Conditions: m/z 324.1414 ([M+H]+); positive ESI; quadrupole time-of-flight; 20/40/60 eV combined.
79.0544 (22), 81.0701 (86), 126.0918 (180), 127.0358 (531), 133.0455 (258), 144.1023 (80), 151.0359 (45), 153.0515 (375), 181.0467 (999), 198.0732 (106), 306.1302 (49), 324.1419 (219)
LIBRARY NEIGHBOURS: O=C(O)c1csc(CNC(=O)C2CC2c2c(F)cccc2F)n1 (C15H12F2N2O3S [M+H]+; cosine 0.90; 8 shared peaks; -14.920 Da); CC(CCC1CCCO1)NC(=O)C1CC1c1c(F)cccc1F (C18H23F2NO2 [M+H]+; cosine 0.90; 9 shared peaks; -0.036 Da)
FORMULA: C17H19F2NO3
FRAGMENTS: 198.0732 C10H10F2NO+; 181.0467 C10H7F2O+; 153.0515 C9H7F2+; 127.0358 C7H5F2+; 126.0918 C7H12NO+
SMILES: O=C(O)C1CCC(NC(=O)C2CC2c2c(F)cccc2F)CC1
